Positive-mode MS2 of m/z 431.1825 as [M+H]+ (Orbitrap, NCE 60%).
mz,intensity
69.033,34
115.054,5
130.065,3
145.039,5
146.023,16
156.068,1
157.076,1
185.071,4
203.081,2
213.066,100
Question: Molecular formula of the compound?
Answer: C23H22N6O3
Question: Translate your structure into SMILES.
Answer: O=C(c1ccc(-c2noc(C3CC3)n2)cc1)N1CCCN(c2nc3ncccc3o2)CC1
Question: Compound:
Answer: 1-[4-(5-CYCLOPROPYL-1,2,4-OXADIAZOL-3-YL)BENZOYL]-4-{[1,3]OXAZOLO[4,5-B]PYRIDIN-2-YL}-1,4-DIAZEPANE
